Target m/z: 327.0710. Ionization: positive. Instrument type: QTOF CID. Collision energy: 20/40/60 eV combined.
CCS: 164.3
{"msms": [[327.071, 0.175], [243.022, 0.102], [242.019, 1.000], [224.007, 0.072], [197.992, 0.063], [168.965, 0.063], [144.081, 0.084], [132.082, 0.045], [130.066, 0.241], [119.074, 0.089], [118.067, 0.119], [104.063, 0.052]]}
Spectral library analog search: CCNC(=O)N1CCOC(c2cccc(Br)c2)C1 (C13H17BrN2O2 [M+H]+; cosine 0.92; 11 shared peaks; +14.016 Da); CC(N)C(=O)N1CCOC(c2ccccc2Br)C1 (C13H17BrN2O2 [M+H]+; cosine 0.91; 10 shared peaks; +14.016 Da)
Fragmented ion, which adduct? [M+H]+
What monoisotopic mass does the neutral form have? 326.0630
What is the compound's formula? C14H19BrN2O2
Which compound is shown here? 2-(2-bromophenyl)-N-(propan-2-yl)morpholine-4-carboxamide
Identify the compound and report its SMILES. CC(C)NC(=O)N1CCOC(c2ccccc2Br)C1
